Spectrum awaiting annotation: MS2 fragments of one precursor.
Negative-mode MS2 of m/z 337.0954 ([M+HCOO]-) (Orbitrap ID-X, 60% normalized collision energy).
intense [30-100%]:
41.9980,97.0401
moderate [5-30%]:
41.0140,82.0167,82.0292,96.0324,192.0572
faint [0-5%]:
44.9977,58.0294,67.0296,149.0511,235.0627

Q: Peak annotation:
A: 192.0572 C12H6N3-; 97.0401 C4H5N2O-; 96.0324 C4H4N2O-; 82.0292 C4H4NO-; 82.0167 C3H2N2O-; 67.0296 C3H3N2-; 41.9980 CNO-; 41.0140 CHN2-
Q: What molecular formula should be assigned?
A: C13H13FN4O3
Q: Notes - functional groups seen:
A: amide; aniline nitrogen; benzene ring; aryl fluoride
Q: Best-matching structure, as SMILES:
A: Cc1cc(NC(=O)CNc2ccc(F)c(C(N)=O)c2)no1
